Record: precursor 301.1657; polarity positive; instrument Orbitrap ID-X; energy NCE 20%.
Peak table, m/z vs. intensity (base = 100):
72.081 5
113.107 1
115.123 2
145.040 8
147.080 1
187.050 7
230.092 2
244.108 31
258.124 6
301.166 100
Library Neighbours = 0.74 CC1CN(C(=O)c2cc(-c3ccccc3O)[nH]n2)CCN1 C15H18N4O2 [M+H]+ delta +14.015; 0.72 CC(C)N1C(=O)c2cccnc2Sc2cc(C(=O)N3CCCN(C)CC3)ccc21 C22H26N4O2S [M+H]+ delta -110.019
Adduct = [M+H]+
Formula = C16H20N4O2
Groups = amide, tertiary amine, pyridine
Smiles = Cc1onc(-c2cccnc2)c1C(=O)N1CCCN(C)CC1
